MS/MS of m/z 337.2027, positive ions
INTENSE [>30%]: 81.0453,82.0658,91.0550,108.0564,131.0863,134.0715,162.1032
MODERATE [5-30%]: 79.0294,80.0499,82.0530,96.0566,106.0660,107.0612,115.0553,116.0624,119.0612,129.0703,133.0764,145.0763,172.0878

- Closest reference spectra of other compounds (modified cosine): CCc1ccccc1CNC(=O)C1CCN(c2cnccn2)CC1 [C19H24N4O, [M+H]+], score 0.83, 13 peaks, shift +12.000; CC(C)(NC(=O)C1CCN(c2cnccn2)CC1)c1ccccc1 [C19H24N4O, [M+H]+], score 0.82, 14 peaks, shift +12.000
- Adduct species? [M+H]+
- Neutral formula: C20H24N4O
- Give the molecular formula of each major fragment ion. 162.1032 C9H12N3+; 131.0863 C10H11+; 108.0564 C5H6N3+; 91.0550 C7H7+; 81.0453 C4H5N2+
- Structure, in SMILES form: O=C(NC1CCc2ccccc2C1)C1CCN(c2cnccn2)CC1
- Which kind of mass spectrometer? Bruker timsTOF Pro 2
- Collision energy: 60 eV
- CCS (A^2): 181.4
